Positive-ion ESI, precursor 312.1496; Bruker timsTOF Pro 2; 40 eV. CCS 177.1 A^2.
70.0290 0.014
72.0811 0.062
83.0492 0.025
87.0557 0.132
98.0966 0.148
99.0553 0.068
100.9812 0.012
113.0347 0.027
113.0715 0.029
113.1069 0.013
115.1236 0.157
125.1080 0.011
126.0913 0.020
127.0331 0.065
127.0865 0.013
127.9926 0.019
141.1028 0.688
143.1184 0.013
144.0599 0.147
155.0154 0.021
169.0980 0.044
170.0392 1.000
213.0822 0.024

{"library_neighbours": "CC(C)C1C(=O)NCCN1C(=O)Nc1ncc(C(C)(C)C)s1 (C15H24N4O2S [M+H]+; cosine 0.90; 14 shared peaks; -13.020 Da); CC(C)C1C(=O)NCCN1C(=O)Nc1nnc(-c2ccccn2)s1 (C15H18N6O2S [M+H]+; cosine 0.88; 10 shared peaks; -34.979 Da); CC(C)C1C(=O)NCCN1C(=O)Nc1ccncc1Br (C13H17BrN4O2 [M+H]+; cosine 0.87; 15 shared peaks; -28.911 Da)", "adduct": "[M+H]+", "formula": "C13H21N5O2S", "fragments": "170.0392 C6H8N3OS+, 144.0599 C5H10N3S+, 141.1028 C7H13N2O+, 127.0331 C5H7N2S+, 115.1236 C6H15N2+, 99.0553 C4H7N2O+, 98.0966 C6H12N+, 87.0557 C3H7N2O+", "groups": "lactam; urea; piperazine", "name": "3-oxo-2-(propan-2-yl)-N-[5-(propan-2-yl)-1,3,4-thiadiazol-2-yl]piperazine-1-carboxamide", "smiles": "CC(C)C1C(=O)NCCN1C(=O)Nc1nnc(C(C)C)s1"}
